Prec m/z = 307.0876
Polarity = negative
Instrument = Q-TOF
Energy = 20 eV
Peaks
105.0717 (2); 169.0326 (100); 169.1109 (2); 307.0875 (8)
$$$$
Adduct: [M-H]-
Formula: C13H16N4O3S
Precursor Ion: C13H15N4O3S-
Smiles: Cc1ccc(C)c(S(=O)(=O)Nc2c(C(N)=O)n[nH]c2C)c1
